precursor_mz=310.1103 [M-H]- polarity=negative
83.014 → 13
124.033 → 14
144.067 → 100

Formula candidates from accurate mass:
C12H19F2NO6 (-1.5 ppm), C15H18FNO5 (+2.2 ppm), C13H23F2NOS2 (-4.3 ppm), C10H16F3N5O3 (-9.5 ppm); 36 CHNOPSFCl formulas within 10 ppm
What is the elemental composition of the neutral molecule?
C15H18FNO5
Key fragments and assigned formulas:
144.067 C6H10NO3-, 124.033 C7H5FO-, 83.014 C4H3O2-
Proposed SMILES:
COc1ccc(F)cc1CC(=O)N1CCOCC1CC(=O)O
Instrument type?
Bruker timsTOF Pro 2
Energy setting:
40 eV
CCS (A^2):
168.7
